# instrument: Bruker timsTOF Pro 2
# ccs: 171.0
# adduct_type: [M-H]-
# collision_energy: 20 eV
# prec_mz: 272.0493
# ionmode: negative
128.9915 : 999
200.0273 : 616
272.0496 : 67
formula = C12H13ClFNO3
smiles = CCN(CCC(=O)O)C(=O)c1cc(Cl)ccc1F
name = 3-[1-(5-chloro-2-fluorophenyl)-N-ethylformamido]propanoic acid
